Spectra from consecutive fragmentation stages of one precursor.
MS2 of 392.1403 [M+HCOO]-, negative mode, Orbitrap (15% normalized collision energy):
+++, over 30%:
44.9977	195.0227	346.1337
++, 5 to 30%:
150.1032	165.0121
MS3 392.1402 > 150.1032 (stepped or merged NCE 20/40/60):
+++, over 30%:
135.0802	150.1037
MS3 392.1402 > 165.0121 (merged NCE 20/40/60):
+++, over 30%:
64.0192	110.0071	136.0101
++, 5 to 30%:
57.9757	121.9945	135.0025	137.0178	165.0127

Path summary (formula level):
C17H22N5O4S- -(C9H10N2O4S)-> C8H12N3-
C17H22N5O4S- -(C10H17N3O3)-> C7H5N2OS-
{"formula": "C16H21N5O2S", "smiles": "s1c(CNC(=O)Nc2ccc(C)nc2N(C)C)nc2c1COCC2"}
